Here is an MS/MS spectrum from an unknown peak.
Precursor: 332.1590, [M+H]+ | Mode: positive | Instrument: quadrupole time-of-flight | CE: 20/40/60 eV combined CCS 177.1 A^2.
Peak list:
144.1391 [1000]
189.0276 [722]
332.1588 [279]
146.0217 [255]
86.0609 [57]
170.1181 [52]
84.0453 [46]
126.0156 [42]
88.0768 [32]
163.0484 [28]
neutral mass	331.1508
precursor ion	C15H21F3N3O2+
fragments	189.0276 C7H4F3N2O+; 170.1181 C9H16NO2+; 146.0217 C6H3F3N+; 144.1391 C8H18NO+; 88.0768 C4H10NO+; 86.0609 C4H8NO+; 84.0453 C4H6NO+
formula	C15H20F3N3O2
rdbe	6
groups	urea, pyridine, trifluoromethyl
smiles	C(F)(F)(F)c1ccnc(NC(=O)N2CCCOC(C(C)C)C2)c1
